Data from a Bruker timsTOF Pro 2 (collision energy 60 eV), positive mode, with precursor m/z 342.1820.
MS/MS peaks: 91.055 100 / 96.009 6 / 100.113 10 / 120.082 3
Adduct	[M+H]+
Formula	C19H23N3O3
Precursor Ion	C19H24N3O3+
Fragments	100.113 C6H14N+; 96.009 C4H2NO2+; 91.055 C7H7+
Groups	amide; benzene ring; piperidine; pyrimidine
Name	1-benzyl-3-[2-(4-methylpiperidin-1-yl)-2-oxoethyl]-1,2,3,4-tetrahydropyrimidine-2,4-dione
Smiles	CC1CCN(C(=O)Cn2c(=O)ccn(Cc3ccccc3)c2=O)CC1
